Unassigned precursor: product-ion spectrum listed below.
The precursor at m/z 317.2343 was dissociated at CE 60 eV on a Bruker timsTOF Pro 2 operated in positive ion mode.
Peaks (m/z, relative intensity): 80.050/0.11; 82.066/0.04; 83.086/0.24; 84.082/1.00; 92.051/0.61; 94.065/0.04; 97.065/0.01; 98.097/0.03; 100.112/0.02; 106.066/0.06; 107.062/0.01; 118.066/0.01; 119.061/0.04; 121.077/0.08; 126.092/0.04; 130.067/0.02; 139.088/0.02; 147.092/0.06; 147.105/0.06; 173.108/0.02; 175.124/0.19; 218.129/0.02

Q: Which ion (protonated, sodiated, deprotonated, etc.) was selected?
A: [M+H]+
Q: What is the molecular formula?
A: C18H28N4O
Q: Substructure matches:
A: tertiary amine, urea, pyridine, piperidine, pyrrolidine
Q: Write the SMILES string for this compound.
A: CC1(C)CCCN1C(=O)NC1CCN(Cc2ccncc2)CC1
